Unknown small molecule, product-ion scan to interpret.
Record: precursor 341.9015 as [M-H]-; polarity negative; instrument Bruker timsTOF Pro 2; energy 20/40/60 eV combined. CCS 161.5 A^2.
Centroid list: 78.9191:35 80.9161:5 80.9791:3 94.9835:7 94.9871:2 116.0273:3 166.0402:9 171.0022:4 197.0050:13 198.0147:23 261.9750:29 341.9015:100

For [M-H]- the neutral molecule weighs 341.9015 + 1.0073 = 342.9088.
Allowing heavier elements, C10H6BrN3O2S2 fits at +0.9 ppm (RDBE 9).
Reading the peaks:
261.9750 C10H4N3O2S2-, loss of hydrogen bromide (BrH)
116.0273 C6H2N3-, loss of C4H3BrO2S2
80.9791 C4HS-, loss of C6H4BrN3O2S
78.9191 Br-, loss of C10H5N3O2S2; bromide
On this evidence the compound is 5-bromo-N-(4-cyanopyridin-2-yl)thiophene-2-sulfonamide (C10H6BrN3O2S2), SMILES N#Cc1ccnc(NS(=O)(=O)c2ccc(Br)s2)c1.
